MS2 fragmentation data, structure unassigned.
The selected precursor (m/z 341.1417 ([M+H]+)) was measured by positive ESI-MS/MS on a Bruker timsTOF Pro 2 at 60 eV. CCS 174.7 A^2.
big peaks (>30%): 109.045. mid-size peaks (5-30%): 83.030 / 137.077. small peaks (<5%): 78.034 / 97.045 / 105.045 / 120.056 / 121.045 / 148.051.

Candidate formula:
C18H17FN4O2
2D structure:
c1(CNC(=O)C(C)(C)c2cccc(F)c2)nc(-c2ccccn2)no1
